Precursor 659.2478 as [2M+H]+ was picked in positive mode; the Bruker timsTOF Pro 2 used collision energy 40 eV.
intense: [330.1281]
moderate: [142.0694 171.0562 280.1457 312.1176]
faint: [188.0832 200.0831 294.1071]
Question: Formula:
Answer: C17H19N3O2S
Question: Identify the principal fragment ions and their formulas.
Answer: 312.1176 C17H18N3OS+; 280.1457 C17H18N3O+; 188.0832 C10H10N3O+; 171.0562 C10H7N2O+; 142.0694 C7H12NS+
Question: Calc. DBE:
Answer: 10
Question: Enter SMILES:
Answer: O=C(c1cc(-c2ccccc2)[nH]n1)N1CCC2CCC(C1)S2=O
